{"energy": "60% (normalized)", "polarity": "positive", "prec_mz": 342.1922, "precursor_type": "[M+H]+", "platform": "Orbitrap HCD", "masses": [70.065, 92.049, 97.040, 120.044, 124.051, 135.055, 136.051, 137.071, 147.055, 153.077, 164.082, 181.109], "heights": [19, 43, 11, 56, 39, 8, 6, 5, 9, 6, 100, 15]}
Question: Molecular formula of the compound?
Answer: C18H23N5O2
Question: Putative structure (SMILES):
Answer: CCCOc1nccnc1N1CCC(NC(=O)Cc2cccnc2)C1
Question: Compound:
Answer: N-[1-(3-PROPOXYPYRAZIN-2-YL)PYRROLIDIN-3-YL]-2-(PYRIDIN-3-YL)ACETAMIDE
